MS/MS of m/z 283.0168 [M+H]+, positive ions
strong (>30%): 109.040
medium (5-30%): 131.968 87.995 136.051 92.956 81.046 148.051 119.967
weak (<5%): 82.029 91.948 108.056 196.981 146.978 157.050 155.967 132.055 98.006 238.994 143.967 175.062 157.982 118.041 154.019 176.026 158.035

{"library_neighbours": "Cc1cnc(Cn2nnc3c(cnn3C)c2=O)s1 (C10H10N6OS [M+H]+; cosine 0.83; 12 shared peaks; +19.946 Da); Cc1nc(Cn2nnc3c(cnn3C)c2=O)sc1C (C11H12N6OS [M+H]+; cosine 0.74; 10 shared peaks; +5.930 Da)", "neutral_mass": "282.0091", "formula": "C9H7ClN6OS", "precursor_ion": "C9H8ClN6OS+", "groups": "pyrazole, thiazole, aryl chloride", "smiles": "Cn1ncc2c(=O)n(Cc3ncc(Cl)s3)nnc21", "instrument": "Bruker timsTOF Pro 2", "collision_energy": "40 eV"}
